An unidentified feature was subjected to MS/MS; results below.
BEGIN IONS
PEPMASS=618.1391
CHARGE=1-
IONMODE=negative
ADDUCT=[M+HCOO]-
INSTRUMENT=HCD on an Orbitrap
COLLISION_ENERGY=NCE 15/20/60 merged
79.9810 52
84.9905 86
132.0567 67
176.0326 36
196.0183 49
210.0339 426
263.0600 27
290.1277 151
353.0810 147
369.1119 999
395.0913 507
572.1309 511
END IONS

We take [M+HCOO]-, so the intact neutral weighs 618.1391 - 44.9982 = 573.1409 Da.
Elemental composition C25H22F3N7O4S (+0.5 ppm, RDBE 17), picked from 338 formulas within 5 ppm.
Main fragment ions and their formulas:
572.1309 C25H21F3N7O4S-, loss of formic acid from the adduct (CH2O2)
132.0567 C7H6N3-, loss of C19H17F3N4O6S
84.9905 CF3O-, loss of C25H23N7O5S
79.9810 H2NO2S-, loss of C26H21F3N6O4
Fragment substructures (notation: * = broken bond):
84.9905 *OC(F)(F)F
79.9810 *S(N)(=O)=O
Structural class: Amines
Best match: CN(c1ccc(NC(=O)Nc2ccc(OC(F)(F)F)cc2)cc1)c1ccnc(Nc2cccc(S(N)(=O)=O)c2)n1 [C25H22F3N7O4S]
